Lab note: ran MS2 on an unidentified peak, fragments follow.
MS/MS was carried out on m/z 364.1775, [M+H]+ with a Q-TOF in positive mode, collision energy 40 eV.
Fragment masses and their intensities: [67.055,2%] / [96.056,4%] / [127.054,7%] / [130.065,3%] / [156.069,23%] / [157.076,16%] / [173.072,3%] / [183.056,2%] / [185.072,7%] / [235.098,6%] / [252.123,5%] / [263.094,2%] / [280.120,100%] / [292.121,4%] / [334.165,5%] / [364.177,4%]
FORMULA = C20H21N5O2
SMILES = n1cc(NC(=O)c2cnnc(-c3ccccc3)c2)c(C)n1C1CCOCC1
